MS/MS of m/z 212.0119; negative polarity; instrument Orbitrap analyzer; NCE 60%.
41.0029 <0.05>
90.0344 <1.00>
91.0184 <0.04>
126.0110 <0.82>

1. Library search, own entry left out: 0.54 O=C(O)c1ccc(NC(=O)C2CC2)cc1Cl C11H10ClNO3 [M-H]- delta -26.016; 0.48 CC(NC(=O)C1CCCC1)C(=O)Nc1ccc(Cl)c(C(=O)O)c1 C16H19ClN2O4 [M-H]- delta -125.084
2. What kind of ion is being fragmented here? [M-H]-
3. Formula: C9H8ClNO3
4. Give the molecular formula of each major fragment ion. 126.0110 C6H5ClN-; 90.0344 C6H4N-; 41.0029 C2HO-
5. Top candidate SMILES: O=C(O)c1cccc(Cl)c1NC(C)=O
6. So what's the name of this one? 2-(acetylamino)-3-chlorobenzoic acid
